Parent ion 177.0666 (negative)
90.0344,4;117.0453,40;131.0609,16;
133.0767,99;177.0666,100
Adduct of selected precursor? [M-H]-. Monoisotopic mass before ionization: 178.0742. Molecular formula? C9H10N2O2. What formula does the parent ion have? C9H9N2O2-. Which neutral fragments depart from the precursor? CO2 (carbon dioxide) to 133.0767, CH2O2 (formic acid (or H2O + CO)) to 131.0609. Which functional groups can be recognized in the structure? carboxylic acid; pyrimidine. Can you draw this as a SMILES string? O=C(O)C1CCc2ncncc2C1. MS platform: Orbitrap ID-X. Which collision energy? NCE 20/30/60 merged.
